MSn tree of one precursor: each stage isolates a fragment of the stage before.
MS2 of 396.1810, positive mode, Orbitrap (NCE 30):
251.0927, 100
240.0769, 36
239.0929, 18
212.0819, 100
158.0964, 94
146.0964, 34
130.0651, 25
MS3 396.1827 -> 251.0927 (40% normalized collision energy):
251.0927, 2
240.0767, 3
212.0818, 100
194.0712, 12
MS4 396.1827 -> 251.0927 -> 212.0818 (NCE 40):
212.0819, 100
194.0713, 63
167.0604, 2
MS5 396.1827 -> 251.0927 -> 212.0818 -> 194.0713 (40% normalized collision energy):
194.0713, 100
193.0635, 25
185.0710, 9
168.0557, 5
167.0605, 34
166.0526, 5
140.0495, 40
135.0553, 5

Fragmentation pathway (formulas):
C24H22N5O+ -(C10H11N)-> C14H11N4O+ -(C2HN)-> C12H10N3O+ -(H2O)-> C12H8N3+
- Which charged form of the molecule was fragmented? [M+H]+
- Molecular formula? C24H21N5O
- SMILES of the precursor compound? O=C(c1cc(-c2cnc3[nH]ccc3c2)ccn1)N1CC2(CCC2)C1c1cccnc1
